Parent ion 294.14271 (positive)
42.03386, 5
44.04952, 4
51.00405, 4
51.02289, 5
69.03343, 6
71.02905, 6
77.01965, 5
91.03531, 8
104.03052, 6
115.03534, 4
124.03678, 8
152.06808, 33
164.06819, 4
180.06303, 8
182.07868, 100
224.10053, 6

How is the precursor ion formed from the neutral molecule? [M+H]+
Exact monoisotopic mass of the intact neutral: 293.1351
Neutral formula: C12H18F3N3O2
Which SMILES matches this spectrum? CCCc1nc(CN2CCCC(O)(C(F)(F)F)C2)no1
Which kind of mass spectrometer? Orbitrap ID-X, MSn scans merged into one pseudo-MS2
CE: merged NCE 20/30/40/60
